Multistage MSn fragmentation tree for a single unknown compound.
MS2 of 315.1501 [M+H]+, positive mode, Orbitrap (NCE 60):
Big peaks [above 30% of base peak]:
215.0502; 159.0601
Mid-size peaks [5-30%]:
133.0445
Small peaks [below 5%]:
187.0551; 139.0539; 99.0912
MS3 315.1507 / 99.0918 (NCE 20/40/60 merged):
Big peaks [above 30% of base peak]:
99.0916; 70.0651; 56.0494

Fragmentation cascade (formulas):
C18H20FN2O2+, minus C13H9FO2 gives C5H11N2+
{"formula": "C18H19FN2O2", "smiles": "O(c1ccc(F)cc1)c1ccc(C(=O)N2CCCNCC2)cc1"}
